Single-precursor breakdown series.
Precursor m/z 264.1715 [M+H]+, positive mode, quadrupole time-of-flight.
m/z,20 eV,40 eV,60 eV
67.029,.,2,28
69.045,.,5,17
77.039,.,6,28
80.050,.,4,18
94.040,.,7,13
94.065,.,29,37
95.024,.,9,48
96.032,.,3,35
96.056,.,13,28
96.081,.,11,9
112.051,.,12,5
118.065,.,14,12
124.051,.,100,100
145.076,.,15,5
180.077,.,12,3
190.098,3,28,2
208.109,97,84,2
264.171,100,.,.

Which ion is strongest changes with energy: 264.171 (C14H22N3O2+) at the low end, 124.051 (C5H6N3O+) at the high end.
{"fragments": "208.109 C10H14N3O2+; 190.098 C10H12N3O+; 180.077 C8H10N3O2+; 145.076 C9H9N2+; 124.051 C5H6N3O+; 96.081 C6H10N+; 96.056 C4H6N3+; 96.032 C4H4N2O+", "formula": "C14H21N3O2", "smiles": "CC(C)COc1cncc(N2CC(O)C3(CC3)C2)n1"}
